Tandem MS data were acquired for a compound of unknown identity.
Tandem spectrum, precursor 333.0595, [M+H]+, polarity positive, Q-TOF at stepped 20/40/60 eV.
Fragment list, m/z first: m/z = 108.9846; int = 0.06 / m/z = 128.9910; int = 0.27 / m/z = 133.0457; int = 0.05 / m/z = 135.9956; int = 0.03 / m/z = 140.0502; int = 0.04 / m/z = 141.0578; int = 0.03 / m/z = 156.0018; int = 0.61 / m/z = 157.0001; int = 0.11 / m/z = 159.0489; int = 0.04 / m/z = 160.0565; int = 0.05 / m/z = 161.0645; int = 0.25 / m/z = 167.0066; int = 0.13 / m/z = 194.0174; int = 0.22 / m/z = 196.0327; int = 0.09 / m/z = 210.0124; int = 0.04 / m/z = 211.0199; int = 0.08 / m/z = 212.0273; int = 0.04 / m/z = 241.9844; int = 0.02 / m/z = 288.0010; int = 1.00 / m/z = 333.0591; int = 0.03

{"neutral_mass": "332.0510", "precursor_ion": "C12H15ClFN4O2S+", "fragments": "288.0010 C10H8ClFN3O2S+", "neutral_losses": "C2H7N (dimethylamine or ethylamine) to 288.0010", "formula": "C12H14ClFN4O2S", "rdbe": "7", "groups": "sulfonamide; benzene ring; aryl fluoride; aryl chloride", "smiles": "CN(C)S(=O)(=O)CCc1cn(-c2cccc(Cl)c2F)nn1", "name": "2-[1-(3-chloro-2-fluorophenyl)-1H-1,2,3-triazol-4-yl]-N,N-dimethylethane-1-sulfonamide"}
